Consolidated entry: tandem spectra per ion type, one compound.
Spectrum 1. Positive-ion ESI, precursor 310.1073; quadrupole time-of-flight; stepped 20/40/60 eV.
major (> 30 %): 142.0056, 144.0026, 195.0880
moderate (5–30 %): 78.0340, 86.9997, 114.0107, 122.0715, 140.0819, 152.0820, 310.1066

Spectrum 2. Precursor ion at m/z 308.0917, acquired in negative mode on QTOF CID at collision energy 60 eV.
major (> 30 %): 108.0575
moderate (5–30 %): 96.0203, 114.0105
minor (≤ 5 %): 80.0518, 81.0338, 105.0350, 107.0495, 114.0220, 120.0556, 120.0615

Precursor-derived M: 309.1000 from 310.1073 as [M+H]+; 309.0990 from 308.0917 as [M-H]-.
{"formula": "C13H16ClN5O2", "fragments": "from the [M+H]+ precursor, 195.0880 C8H11N4O2+; 152.0820 C7H10N3O+; 142.0056 C6H5ClNO+; 122.0715 C6H8N3+; 114.0107 C5H5ClN+", "smiles": "Cn1cc(Cl)cc1C(=O)NCC1CCOC1c1ncn[nH]1"}
